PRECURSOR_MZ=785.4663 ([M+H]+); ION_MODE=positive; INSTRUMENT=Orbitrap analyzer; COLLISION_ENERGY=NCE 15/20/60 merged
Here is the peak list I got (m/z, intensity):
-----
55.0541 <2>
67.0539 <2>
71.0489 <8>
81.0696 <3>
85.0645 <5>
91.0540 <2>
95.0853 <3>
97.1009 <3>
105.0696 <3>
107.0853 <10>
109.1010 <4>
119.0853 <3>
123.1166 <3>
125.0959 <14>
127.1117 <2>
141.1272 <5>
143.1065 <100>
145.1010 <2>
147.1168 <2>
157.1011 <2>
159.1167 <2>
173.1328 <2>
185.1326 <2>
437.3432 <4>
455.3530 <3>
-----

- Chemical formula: C41H68O14
- Identify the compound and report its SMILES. CC(C)(O)C1CCC(C)(C2C(O)CC3(C)C4CC(OC5OC(CO)C(O)C(O)C5O)C5C(C)(C)C(OC6OCC(O)C(O)C6O)CCC56CC46CCC23C)O1
- Name: Astragaloside IV
